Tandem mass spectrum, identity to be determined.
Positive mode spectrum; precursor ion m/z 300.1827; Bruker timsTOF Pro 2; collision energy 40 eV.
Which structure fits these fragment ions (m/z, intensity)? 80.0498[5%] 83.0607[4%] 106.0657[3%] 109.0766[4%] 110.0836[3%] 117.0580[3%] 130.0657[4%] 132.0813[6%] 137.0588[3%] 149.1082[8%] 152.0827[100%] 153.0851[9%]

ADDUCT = [M+H]+
FORMULA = C16H21N5O
SMILES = c1ncccc1C1CCCN1C(=O)Nc1c(C)nn(C)c1C
